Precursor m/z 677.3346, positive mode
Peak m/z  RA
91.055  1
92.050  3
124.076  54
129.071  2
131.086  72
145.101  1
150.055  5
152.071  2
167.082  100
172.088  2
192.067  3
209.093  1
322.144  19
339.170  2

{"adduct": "[2M+H]+", "formula": "C20H22N2O3", "smiles": "COc1ccc(C(N)=O)cc1NC(=O)CC1CCCc2ccccc21", "instrument": "Bruker timsTOF Pro 2", "collision_energy": "60 eV", "ccs": "260.8"}
